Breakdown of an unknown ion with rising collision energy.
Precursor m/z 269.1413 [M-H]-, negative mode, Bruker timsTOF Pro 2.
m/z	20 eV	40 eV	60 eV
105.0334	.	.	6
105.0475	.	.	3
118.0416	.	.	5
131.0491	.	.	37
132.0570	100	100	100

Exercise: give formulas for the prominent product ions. 132.0570 C7H6N3-
Which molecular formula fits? C15H18N4O
Q: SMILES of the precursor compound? CC1CC1C1CC1NC(=O)Nc1ccc2nccn2c1
